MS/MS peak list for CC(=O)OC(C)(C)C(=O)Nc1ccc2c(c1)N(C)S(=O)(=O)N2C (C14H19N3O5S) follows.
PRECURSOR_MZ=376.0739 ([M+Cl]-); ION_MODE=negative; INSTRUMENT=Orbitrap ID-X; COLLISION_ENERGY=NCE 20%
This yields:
340.0961	100
276.1342	87
234.1238	58
298.0854	42
